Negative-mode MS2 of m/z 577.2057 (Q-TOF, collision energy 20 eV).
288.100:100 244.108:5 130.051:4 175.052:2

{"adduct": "[2M-H]-", "formula": "C14H15N3O4", "precursor_ion": "C28H29N6O8-", "smiles": "O=C(O)C1COCCN1C(=O)Cc1cnn2ccccc12"}
